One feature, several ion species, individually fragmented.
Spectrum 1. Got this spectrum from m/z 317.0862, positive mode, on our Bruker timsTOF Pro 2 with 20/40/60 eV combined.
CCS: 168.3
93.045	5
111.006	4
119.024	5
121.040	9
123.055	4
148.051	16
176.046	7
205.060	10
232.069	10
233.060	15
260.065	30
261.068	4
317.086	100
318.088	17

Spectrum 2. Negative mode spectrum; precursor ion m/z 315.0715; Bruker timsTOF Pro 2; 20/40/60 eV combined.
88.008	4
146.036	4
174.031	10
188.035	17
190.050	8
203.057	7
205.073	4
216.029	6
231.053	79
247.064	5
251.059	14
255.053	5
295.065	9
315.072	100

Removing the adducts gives 316.0789 from 317.0862 as [M+H]+, 316.0788 from 315.0715 as [M-H]-.
Q: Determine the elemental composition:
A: C12H11F3N4O3
Q: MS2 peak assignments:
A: from the [M-H]- precursor, 295.065 C12H9F2N4O3-; 255.053 C12H7N4O3-; 231.053 C10H7N4O3-; 203.057 C9H7N4O2-; 174.031 C8H4N3O2-
Q: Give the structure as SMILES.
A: c1(=O)n(C)c(=O)c2cc(NC(=O)CC(F)(F)F)cnc2n1C
